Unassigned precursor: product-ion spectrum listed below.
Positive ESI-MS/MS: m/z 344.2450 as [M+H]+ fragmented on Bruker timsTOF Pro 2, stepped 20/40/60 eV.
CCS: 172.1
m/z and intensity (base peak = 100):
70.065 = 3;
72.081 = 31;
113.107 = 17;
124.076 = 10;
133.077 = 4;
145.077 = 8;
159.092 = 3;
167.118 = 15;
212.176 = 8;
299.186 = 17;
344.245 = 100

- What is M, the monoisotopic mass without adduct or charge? 343.2372
- Best-matching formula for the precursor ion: C19H30N5O+
- Peak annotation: 299.186 C17H23N4O+, 167.118 C9H15N2O+, 124.076 C7H10NO+, 113.107 C6H13N2+, 72.081 C4H10N+
- Ion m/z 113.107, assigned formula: C6H13N2+
- Which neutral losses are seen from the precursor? C2H7N (dimethylamine or ethylamine) to 299.186
- Determine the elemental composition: C19H29N5O
- Anyone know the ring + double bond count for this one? 8
- Groups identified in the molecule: amide; tertiary amine; benzene ring; piperazine; imidazole
- Any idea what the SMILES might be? c12ccccc1nc(C)n2CCC(=O)N1CCN(CCN(C)C)CC1
